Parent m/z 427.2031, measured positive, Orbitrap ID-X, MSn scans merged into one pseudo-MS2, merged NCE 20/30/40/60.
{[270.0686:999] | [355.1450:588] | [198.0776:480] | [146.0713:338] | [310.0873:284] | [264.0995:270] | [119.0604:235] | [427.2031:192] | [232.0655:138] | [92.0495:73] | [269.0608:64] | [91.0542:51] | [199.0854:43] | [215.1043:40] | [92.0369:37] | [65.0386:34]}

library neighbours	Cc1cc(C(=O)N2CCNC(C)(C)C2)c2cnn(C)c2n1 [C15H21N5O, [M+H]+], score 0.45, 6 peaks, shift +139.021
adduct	[M+H]+
neutral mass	426.1950
candidate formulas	C24H27FN2O4 (+0.8 ppm), C14H25F3N8O4 (+1.7 ppm), C20H26N8OS (+1.9 ppm), C22H32F2N2S2 (-3.9 ppm); 68 CHNOPSFCl formulas within 5 ppm
formula	C20H26N8OS
fragments	355.1450 C16H19N8S+, 310.0873 C14H12N7S+, 198.0776 C10H8N5+
rdbe	12
class	Organoheterocyclic compounds / Imidazopyrazines
groups	alcohol; tertiary amine; imidazole; pyrazole
smiles	CCN(Cc1cc(Nc2nc(C)cn3c(-c4cn[nH]c4)cnc23)sn1)C(C)(C)CO
